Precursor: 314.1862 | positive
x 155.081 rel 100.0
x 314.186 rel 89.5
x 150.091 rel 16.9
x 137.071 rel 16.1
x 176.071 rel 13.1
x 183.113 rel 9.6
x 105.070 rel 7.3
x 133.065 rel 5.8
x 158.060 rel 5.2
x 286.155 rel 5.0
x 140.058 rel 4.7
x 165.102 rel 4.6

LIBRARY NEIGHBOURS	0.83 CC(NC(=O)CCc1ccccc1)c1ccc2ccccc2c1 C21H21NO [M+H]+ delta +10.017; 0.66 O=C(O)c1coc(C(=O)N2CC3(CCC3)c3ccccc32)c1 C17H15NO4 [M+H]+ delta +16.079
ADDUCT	[M+H]+
CANDIDATE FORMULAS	C18H23N3O2 (-0.3 ppm), C10H25ClFN7O (-1.2 ppm), C13H26F3N3S (-3.3 ppm); 13 CHNOPSFCl formulas within 5 ppm
FORMULA	C18H23N3O2
SMILES	CCn1nc(C(C)C)cc1C(=O)N1CCc2ccc(O)cc2C1
INSTRUMENT	Orbitrap ID-X
COLLISION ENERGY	stepped or merged NCE 20/45/60
